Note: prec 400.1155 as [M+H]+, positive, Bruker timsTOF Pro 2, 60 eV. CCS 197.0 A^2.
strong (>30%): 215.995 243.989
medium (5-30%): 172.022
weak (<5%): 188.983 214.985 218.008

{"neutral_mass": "399.1075", "precursor_ion": "C20H22N3O2S2+", "fragments": "243.989 C12H6NOS2+; 215.995 C11H6NS2+", "formula": "C20H21N3O2S2", "rdbe": "12", "groups": "amide, benzene ring, piperazine, thiophene, thiazole", "smiles": "CC(C)C(=O)N1CCN(C(=O)c2ccc(-c3nc4ccccc4s3)s2)CC1", "name": "1-{4-[5-(1,3-benzothiazol-2-yl)thiophene-2-carbonyl]piperazin-1-yl}-2-methylpropan-1-one"}
